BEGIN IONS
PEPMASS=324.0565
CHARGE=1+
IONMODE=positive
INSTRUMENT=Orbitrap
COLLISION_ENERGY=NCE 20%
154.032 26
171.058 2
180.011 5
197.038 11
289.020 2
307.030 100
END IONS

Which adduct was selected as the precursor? [M+H]+
Monoisotopic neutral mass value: 323.0495
Based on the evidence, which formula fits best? C14H14ClN3O2S
Which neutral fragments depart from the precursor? H3N (ammonia) to 307.030
Structural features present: amide; urea; benzene ring; thiophene; aryl chloride
Elucidated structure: Cc1sc(NC(=O)Nc2ccc(Cl)cc2)c(C(N)=O)c1C
What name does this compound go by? 2-{[(4-chloroanilino)carbonyl]amino}-4,5-dimethylthiophene-3-carboxamide
